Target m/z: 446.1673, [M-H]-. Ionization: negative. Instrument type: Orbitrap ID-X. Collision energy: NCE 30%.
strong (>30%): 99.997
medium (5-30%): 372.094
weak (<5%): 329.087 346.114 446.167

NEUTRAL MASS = 447.1740
FORMULA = C21H26FN5O3S
PRECURSOR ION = C21H25FN5O3S-
FRAGMENTS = 372.094 C17H15FN5O2S-; 346.114 C16H17FN5OS-
NEUTRAL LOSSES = C5H8O2 (a Boc group, as isobutene + CO2) to 346.114
SMILES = c12ncnn1c(O)c(C(c1cccc(F)c1)N1CCC(NC(=O)OC(C)(C)C)CC1)s2
